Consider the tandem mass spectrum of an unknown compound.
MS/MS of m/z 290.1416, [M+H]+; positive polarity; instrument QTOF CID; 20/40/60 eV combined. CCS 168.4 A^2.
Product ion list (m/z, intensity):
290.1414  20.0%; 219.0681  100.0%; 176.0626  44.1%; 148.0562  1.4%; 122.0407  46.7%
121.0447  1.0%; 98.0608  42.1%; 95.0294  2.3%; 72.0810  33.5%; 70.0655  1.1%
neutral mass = 289.1339
precursor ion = C14H17FN5O+
fragments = 219.0681 C10H8FN4O+, 176.0626 C9H7FN3+, 98.0608 C5H8NO+, 72.0810 C4H10N+
neutral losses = C4H9N (pyrrolidine) to 219.0681
formula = C14H16FN5O
rdbe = 9
groups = urea, benzene ring, pyrrolidine, aryl fluoride
smiles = O=C(NCc1nc(-c2ccc(F)cc2)n[nH]1)N1CCCC1
